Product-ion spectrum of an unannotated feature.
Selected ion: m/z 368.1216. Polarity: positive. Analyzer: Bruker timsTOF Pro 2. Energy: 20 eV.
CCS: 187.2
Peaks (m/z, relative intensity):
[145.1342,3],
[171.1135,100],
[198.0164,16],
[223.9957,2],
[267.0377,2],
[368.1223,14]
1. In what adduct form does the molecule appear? [M+H]+
2. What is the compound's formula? C15H21N5O2S2
3. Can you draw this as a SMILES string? Cc1ccsc1-c1nsc(NC(=O)NCCN2CCCOCC2)n1
